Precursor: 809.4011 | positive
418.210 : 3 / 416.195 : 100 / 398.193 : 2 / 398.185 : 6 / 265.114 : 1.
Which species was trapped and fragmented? [2M+Na]+
Which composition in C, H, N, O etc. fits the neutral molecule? C23H27N3O3
Exercise: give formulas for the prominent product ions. 416.195 C23H27N3NaO3+
MS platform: Bruker timsTOF Pro 2
CE: 60 eV
CCS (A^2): 281.3
